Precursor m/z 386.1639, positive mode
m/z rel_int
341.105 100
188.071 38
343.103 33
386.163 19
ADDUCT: [M+H]+
FORMULA: C21H24ClN3O2
SMILES: CC(=O)N1CCc2cc(C(=O)NCC(c3ccccc3Cl)N(C)C)ccc21
INSTRUMENT: Bruker timsTOF Pro 2
COLLISION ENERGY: 20 eV
CCS: 198.6
